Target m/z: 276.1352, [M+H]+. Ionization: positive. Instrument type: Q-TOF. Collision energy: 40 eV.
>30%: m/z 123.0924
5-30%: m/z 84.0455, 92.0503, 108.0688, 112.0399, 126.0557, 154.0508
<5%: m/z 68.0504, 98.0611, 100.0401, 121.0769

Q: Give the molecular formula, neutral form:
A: C14H17N3O3
Q: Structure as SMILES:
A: Cc1cccnc1N(C)C(=O)CCN1C(=O)CCC1=O
